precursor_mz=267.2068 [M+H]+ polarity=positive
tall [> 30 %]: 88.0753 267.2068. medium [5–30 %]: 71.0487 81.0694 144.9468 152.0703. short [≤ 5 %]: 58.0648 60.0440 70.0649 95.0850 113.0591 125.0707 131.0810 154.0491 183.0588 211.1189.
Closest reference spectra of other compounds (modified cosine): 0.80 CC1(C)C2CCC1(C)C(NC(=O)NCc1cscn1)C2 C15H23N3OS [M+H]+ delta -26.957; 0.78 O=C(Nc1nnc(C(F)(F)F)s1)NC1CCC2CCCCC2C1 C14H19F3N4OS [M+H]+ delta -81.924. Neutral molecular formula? C15H26N2O2. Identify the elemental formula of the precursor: C15H27N2O2+. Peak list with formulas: 152.0703 C8H10NO2+; 88.0753 C4H10NO+; 71.0487 C4H7O+. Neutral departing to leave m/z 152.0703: C7H17N. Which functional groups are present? urea. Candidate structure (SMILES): O=C(NC1CCOC1)NC1CCC2CCCCC2C1. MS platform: Orbitrap ID-X. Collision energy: NCE 30%.
